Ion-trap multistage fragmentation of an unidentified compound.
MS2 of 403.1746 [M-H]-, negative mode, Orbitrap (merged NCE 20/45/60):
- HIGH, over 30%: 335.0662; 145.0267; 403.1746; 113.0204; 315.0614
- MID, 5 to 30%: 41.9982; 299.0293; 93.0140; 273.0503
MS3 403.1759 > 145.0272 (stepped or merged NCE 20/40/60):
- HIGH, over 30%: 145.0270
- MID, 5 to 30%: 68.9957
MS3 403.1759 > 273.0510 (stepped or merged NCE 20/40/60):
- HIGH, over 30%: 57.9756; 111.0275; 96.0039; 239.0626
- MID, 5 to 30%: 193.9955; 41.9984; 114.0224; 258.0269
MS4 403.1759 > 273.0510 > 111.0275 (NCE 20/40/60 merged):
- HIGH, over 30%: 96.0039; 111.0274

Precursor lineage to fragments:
C21H22F3N4O- -(C14H18N4O)-> C7H4F3-
1. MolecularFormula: C21H23F3N4O
2. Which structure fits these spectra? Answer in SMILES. O=C(NC1CCN(c2cc3c(nn2)CCCC3)CC1)c1cccc(C(F)(F)F)c1
